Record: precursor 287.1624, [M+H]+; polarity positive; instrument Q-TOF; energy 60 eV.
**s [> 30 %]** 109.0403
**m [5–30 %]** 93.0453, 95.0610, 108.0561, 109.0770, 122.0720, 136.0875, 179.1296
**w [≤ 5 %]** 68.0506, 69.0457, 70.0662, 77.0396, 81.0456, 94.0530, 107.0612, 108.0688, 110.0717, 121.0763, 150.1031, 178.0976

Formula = C14H18N6O
Smiles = Cc1cc(C(=O)N2CCN(c3ccnc(C)n3)CC2)[nH]n1
